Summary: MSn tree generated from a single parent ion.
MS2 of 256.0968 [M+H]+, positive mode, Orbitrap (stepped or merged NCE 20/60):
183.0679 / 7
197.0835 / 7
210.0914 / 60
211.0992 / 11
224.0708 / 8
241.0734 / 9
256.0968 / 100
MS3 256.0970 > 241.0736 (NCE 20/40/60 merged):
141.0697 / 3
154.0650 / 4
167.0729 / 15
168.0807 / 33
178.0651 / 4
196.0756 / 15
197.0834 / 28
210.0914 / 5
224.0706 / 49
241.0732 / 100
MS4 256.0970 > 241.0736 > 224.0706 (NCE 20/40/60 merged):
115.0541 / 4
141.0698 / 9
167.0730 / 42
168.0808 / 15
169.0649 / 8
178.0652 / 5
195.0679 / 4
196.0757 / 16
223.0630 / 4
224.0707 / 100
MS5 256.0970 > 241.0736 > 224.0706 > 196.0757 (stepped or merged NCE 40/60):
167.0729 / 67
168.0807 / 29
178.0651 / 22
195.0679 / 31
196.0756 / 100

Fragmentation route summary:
C15H14NO3+ -(CH3)-> C14H11NO3+ -(HO)-> C14H10NO2+ -(CO)-> C13H10NO+
Best-fit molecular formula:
C15H13NO3
Chemotaxonomic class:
1-benzopyrans
Annotation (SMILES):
CC(C(=O)O)c1ccc2c(c1)Cc1cccnc1O2
Proper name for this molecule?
pranoprofen
